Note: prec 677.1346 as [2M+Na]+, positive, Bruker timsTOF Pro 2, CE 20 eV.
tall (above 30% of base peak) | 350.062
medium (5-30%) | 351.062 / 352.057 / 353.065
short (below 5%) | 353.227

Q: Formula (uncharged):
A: C13H17N3O3S2
Q: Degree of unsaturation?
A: 7
